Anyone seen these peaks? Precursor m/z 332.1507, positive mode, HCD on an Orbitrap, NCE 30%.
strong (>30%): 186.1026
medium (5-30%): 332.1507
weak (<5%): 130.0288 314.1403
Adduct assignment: [M+H]+. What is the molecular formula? C19H17N5O. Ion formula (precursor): C19H18N5O+. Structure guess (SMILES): Cn1c(CCNC(=O)c2cccc(C#N)c2)nnc1-c1ccccc1.
